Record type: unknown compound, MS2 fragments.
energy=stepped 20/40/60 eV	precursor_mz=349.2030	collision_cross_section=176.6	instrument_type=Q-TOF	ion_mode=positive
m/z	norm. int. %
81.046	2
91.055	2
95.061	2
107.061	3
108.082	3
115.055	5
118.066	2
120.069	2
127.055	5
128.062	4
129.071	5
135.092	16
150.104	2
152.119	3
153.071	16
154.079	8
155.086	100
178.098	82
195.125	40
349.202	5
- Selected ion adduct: [M+H]+
- Predicted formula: C21H24N4O
- Tentative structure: CC(NC(=O)N1CCC(c2c[nH]cn2)CC1)c1cccc2ccccc12
